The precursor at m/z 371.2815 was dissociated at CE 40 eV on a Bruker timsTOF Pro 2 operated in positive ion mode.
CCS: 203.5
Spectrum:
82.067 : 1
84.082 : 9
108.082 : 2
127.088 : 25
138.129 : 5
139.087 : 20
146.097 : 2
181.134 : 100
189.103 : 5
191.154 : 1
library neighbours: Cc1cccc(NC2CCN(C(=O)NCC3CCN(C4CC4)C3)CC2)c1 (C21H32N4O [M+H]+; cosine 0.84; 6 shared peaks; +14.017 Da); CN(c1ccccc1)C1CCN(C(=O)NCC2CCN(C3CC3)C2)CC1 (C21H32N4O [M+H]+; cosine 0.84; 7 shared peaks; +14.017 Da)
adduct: [M+H]+
formula: C22H34N4O
fragments: 189.103 C11H13N2O+; 181.134 C10H17N2O+; 139.087 C7H11N2O+; 138.129 C9H16N+; 127.088 C6H11N2O+; 84.082 C5H10N+
name: N-[1-(cyclopropylmethyl)piperidin-4-yl]-4-[methyl(phenyl)amino]piperidine-1-carboxamide
smiles: CN(c1ccccc1)C1CCN(C(=O)NC2CCN(CC3CC3)CC2)CC1
